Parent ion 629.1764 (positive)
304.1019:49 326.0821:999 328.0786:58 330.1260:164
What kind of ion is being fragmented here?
[2M+Na]+
Which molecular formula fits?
C16H17NO3S
For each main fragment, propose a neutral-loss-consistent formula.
326.0821 C16H17NNaO3S+
Q: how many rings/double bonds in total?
9
MS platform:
Bruker timsTOF Pro 2
Collision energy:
20 eV
Collision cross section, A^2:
241.8
